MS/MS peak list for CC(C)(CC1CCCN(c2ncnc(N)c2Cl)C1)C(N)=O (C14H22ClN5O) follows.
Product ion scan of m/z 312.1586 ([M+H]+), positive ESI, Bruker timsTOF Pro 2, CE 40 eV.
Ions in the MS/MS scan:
267.1380	25
223.0753	85
211.0754	10
171.0443	18
157.0282	100
145.0284	38
123.1177	12
81.0703	19
CCS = 170.0
